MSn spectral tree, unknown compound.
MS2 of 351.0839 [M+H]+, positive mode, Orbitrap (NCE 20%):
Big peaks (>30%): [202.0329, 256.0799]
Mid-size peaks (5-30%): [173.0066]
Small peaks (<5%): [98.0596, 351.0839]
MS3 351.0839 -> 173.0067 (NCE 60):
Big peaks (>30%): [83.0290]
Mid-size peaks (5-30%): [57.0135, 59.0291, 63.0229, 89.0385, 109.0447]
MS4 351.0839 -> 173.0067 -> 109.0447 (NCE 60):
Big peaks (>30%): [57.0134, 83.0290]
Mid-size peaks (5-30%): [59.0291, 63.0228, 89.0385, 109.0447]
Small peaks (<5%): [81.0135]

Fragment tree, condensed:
C13H20FN2O4S2+ -(C6H14N2O2S)-> C7H6FO2S+ -(O2S)-> C7H6F+
Neutral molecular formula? C13H19FN2O4S2
Any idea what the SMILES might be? C1CCC(NS(C)(=O)=O)CN1S(=O)(=O)c1ccc(C)c(F)c1
